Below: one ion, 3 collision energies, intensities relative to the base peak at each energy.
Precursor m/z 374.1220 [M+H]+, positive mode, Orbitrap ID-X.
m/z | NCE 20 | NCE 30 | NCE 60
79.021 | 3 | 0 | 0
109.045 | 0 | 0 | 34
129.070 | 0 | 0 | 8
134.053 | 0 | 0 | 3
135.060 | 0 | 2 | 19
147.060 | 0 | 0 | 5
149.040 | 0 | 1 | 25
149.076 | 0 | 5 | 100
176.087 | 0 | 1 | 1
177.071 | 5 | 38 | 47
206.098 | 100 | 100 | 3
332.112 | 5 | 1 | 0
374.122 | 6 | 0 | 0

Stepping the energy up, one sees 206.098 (C12H13FNO+) lose its lead to 149.076 (C10H10F+).
Question: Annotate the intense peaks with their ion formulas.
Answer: 206.098 C12H13FNO+, 177.071 C11H10FO+, 149.076 C10H10F+, 149.040 C9H6FO+, 135.060 C9H8F+, 109.045 C7H6F+
Question: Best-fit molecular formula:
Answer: C20H20FNO3S
Question: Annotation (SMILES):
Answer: CC(=O)Oc1cc2c(s1)CCN(C(C(=O)C1CC1)c1ccccc1F)C2
Question: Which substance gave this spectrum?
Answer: Prasugrel
